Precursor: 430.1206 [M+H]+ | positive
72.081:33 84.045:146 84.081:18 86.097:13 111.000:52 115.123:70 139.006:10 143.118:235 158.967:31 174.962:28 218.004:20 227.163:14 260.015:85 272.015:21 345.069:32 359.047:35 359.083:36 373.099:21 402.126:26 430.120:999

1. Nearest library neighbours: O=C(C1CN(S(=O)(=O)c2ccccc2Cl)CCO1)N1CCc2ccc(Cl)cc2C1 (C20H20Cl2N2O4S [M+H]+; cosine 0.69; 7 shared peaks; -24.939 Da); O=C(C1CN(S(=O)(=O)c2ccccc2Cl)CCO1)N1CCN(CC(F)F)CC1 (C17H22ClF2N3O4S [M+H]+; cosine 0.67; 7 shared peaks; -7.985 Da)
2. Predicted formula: C18H24ClN3O5S
3. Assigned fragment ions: 260.015 C10H11ClNO3S+; 143.118 C7H15N2O+; 115.123 C6H15N2+; 111.000 C6H4Cl+; 84.045 C4H6NO+
4. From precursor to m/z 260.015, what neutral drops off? C8H14N2O2
5. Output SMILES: CCN1CCCN(C(=O)C2CN(S(=O)(=O)c3ccccc3Cl)CCO2)CC1=O
6. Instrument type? Bruker timsTOF Pro 2
7. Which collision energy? 20/40/60 eV combined
8. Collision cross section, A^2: 190.2
